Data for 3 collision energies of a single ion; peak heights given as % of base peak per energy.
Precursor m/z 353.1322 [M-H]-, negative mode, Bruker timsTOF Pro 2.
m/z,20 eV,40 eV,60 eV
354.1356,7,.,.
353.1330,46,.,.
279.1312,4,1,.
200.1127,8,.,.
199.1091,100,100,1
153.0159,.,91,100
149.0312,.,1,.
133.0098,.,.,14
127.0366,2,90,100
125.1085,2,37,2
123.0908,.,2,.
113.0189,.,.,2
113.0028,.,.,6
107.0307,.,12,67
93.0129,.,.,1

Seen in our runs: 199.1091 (C9H15N2O3-) tops the low-energy scan, 127.0366 (C7H5F2-) tops the high-energy scan.
- Top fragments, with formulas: 199.1091 C9H15N2O3-, 153.0159 C8H3F2O-, 133.0098 C8H2FO-, 127.0366 C7H5F2-, 125.1085 C7H13N2-, 107.0307 C7H4F-
- What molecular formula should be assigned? C17H20F2N2O4
- Suggested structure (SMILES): O=C(Cc1cc(F)ccc1F)N1CCN(C2(C(=O)O)CCOC2)CC1
